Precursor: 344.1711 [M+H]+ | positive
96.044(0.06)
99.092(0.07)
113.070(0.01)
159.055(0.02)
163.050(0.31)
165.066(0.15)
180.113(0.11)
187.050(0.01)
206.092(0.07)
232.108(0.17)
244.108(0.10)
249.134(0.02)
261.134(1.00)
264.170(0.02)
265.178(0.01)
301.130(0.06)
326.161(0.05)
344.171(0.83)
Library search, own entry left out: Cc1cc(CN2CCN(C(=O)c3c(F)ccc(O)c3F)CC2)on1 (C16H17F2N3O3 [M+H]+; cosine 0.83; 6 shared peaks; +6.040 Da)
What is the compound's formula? C17H21N5O3
Connectivity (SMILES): CNC(=O)c1ccc(C(=O)N2CCN(Cc3cc(C)no3)CC2)cn1
Instrument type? Orbitrap ID-X
CE: NCE 20
